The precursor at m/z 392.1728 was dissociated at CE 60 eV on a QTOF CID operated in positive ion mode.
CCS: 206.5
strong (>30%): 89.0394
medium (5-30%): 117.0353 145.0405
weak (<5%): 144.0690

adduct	[M+H]+
formula	C21H21N5O3
fragments	117.0353 C8H5O+; 89.0394 C7H5+
groups	ester; amide; benzene ring
smiles	CC(C)OC(=O)c1cccc(-c2nnn(CC(=O)N3CCc4ccccc43)n2)c1
